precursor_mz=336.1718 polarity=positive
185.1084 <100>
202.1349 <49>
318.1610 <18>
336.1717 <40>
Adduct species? [M+H]+. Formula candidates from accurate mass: C8H24F2N7O3P (-0.3 ppm), C20H21N3O2 (+3.4 ppm), C15H27FNO4P (-4.9 ppm), C12H25N5O4S (+5.4 ppm), C16H27ClFNO3 (-5.4 ppm); 35 CHNOPSFCl formulas within 10 ppm. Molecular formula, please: C20H21N3O2. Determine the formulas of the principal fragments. 318.1610 C20H20N3O+; 202.1349 C12H16N3+; 185.1084 C12H13N2+. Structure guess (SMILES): Cc1cc(C)n(-c2ccccc2CNC(=O)Cc2ccccc2O)n1. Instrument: Bruker timsTOF Pro 2. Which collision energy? 20 eV. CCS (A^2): 179.1.
